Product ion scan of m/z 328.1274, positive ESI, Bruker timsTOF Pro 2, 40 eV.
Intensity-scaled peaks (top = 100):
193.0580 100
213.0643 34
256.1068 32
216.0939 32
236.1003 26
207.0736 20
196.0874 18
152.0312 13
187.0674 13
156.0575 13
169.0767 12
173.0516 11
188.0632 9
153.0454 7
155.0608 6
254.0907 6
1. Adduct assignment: [M+H]+
2. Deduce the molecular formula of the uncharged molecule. C15H16F3N3O2
3. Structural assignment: CCOC(=O)N1CCN(c2ccc(C(F)(F)F)c(C#N)c2)CC1
4. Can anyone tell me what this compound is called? ethyl 4-[3-cyano-4-(trifluoromethyl)phenyl]piperazine-1-carboxylate
